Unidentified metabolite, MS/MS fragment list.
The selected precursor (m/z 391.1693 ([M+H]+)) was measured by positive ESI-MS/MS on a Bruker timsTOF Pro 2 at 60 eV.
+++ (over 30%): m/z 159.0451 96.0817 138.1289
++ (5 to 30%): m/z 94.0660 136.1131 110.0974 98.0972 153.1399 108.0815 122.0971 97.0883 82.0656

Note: [M+H]+ assumed; M = 391.1693 - 1.0073 = 390.1620 Da.
Considering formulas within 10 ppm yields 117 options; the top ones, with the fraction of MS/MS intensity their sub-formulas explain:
C21H22N6S -1.6 ppm, 100%
C20H26N2O4S +1.8 ppm, 100%
C23H23ClN4 +2.3 ppm, 100%
Fragment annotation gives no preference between C20H26N2O4S and C21H22N6S; C20H26N2O4S is the formula (+1.8 ppm, RDBE 9).
How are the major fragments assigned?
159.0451 C10H7O2+, loss of C10H20N2O2S
153.1399 C9H17N2+, loss of C11H10O4S
138.1289 C9H16N+, loss of C11H11NO4S
136.1131 C9H14N+, loss of C11H13NO4S
110.0974 C7H12N+, loss of C13H15NO4S
108.0815 C7H10N+, loss of C13H17NO4S
98.0972 C6H12N+, loss of C14H15NO4S
96.0817 C6H10N+, loss of C14H17NO4S
94.0660 C6H8N+, loss of C14H19NO4S
Suggested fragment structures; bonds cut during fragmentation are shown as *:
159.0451 *Cc1c(C(*)=O)oc2ccccc12
153.1399 *NC1CC2CCCC(C1)N2C
138.1289 *C1CC2CCCC(C1)N2C
136.1131 *C1CC2CCCC(C1)N2C
Structure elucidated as CN1C2CCCC1CC(NC(=O)c1oc3ccccc3c1CS(C)(=O)=O)C2; its formula is C20H26N2O4S.
Exact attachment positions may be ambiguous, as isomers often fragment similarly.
